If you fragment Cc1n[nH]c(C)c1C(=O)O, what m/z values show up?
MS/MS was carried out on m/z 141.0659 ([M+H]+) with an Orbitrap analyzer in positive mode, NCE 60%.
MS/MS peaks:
|| mass/charge || Abund [%] ||
|| 41.0259 || 22.2 ||
|| 41.0384 || 6.2 ||
|| 42.0337 || 99.1 ||
|| 43.0540 || 2.7 ||
|| 53.0383 || 5.3 ||
|| 54.0336 || 15.6 ||
|| 55.0414 || 5.1 ||
|| 56.0492 || 100.0 ||
|| 67.0287 || 8.5 ||
|| 68.0492 || 2.5 ||
|| 70.0648 || 8.5 ||
|| 80.0491 || 4.3 ||
|| 81.0443 || 5.8 ||
|| 82.0284 || 4.6 ||
|| 82.0522 || 17.9 ||
|| 95.0600 || 13.8 ||
|| 97.0757 || 34.7 ||
|| 123.0549 || 6.9 ||
